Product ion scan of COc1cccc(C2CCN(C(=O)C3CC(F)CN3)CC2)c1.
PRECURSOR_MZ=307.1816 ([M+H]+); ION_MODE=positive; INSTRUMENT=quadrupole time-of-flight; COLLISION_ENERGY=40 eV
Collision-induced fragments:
Moderate (5 to 30%):
68.0509 [C4H6N+] 84.0819 [C5H10N+]
Intense (over 30%):
88.0567 [C4H7FN+] 192.1390
